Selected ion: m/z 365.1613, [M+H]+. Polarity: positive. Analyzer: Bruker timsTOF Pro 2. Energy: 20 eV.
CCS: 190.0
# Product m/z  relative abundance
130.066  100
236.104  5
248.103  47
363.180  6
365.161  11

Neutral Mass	364.1535
Formula	C20H20N4O3
Smiles	CCN(Cc1ccc2[nH]ccc2c1)C(=O)Nc1ccc2c(c1)NC(=O)CO2
